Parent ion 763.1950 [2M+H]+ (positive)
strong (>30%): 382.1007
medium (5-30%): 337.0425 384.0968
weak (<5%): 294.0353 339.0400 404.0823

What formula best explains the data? C15H19N5O3S2. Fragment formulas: 337.0425 C13H13N4O3S2+. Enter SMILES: c1(Nc2nnc(SC(C)C(=O)NC(=O)NCC)s2)ccccc1OC. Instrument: Bruker timsTOF Pro 2. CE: 20 eV. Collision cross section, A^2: 261.2.
